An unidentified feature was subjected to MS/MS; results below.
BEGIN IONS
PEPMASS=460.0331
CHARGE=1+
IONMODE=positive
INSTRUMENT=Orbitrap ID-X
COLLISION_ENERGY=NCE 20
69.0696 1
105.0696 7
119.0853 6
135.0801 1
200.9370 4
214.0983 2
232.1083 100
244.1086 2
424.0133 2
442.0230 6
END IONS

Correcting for [M+H]+, the parent compound comes out at 460.0331 - 1.0073 = 459.0258 Da.
Elemental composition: C20H18BrN3O3S, +1.3 ppm, RDBE 13.
Reading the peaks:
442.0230 C20H17BrN3O2S+, loss of water (H2O)
232.1083 C12H14N3O2+, loss of C8H5BrOS
200.9370 C7H6BrS+, loss of C13H13N3O3
105.0696 C8H9+, loss of C12H10BrN3O3S
So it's O=C(CSc1ccc(Br)cc1)Nc1cn(CCc2ccccc2)nc1C(=O)O, which fits C20H18BrN3O3S.
